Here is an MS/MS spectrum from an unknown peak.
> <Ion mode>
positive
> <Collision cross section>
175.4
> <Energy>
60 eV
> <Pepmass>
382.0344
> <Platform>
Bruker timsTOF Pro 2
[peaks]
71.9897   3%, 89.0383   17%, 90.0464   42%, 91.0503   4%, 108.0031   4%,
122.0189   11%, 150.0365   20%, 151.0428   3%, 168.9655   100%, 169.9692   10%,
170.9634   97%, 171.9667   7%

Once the [M+H]+ adduct is accounted for, M = 382.0344 - 1.0073 = 381.0271 Da.
Allowing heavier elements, C14H16BrN5OS fits at +3.2 ppm (RDBE 9).
Given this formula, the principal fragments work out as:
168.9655 C7H6Br+, loss of C7H11N5OS
90.0464 C7H6+, loss of C7H11BrN5OS
89.0383 C7H5+, loss of C7H12BrN5OS
Matched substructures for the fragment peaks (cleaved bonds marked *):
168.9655 *Cc1ccccc1Br
90.0464 *Cc1ccccc1*
89.0383 *Cc1ccccc1*
Formula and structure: C14H16BrN5OS; CN(Cc1ccccc1Br)C(=O)CSc1nnnn1C1CC1
